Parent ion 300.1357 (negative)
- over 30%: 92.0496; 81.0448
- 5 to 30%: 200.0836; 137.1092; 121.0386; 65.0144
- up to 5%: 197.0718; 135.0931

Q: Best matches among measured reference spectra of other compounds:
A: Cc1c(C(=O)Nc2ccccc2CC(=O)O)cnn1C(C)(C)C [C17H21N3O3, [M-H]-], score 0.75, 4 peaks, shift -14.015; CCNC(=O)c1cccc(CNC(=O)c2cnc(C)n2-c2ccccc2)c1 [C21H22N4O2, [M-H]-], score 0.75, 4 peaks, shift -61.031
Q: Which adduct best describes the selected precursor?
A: [M-H]-
Q: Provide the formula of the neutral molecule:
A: C16H19N3O3
Q: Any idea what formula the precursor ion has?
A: C16H18N3O3-
Q: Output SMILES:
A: Cc1c(C(=O)Nc2cccc(C(=O)O)c2)cnn1CC(C)C
Q: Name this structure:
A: 3-[5-methyl-1-(2-methylpropyl)-1H-pyrazole-4-amido]benzoic acid
Q: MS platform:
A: Bruker timsTOF Pro 2
Q: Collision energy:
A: 40 eV
Q: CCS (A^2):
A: 198.5
